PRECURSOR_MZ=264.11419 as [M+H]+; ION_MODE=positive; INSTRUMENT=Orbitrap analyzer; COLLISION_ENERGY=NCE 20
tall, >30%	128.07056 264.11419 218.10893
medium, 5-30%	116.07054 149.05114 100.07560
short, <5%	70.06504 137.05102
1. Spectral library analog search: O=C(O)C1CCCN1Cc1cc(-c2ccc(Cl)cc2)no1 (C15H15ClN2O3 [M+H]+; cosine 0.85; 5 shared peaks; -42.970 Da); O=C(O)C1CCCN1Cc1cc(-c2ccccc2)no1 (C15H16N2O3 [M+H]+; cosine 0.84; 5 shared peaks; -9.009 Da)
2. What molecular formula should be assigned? C13H14FN3O2
3. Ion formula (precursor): C13H15FN3O2+
4. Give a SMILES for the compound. O=C(O)C1CCCN1Cc1nc2c(F)cccc2[nH]1
